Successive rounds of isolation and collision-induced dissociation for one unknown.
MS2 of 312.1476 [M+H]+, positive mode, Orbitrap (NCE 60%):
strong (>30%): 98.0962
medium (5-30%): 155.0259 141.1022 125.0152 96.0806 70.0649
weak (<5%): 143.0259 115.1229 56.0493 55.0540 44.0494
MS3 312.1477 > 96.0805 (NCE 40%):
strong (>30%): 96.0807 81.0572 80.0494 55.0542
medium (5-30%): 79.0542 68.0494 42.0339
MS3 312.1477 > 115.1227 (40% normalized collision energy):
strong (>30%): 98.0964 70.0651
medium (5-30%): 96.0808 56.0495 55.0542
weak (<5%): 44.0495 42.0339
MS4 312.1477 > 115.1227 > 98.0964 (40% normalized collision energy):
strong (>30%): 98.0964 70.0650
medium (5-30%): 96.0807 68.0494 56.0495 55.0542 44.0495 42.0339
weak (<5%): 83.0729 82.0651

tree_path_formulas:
C15H23ClN3O2+ -(C9H13ClN2O2)-> C6H10N+
C15H23ClN3O2+ -(C9H8ClNO2)-> C6H15N2+ -(H3N)-> C6H12N+
Which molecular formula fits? C15H22ClN3O2. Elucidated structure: COc1cc(Cl)ccc1CNC(=O)NCC1CCCN1C. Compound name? 1-[(4-chloro-2-methoxyphenyl)methyl]-3-[(1-methylpyrrolidin-2-yl)methyl]urea.
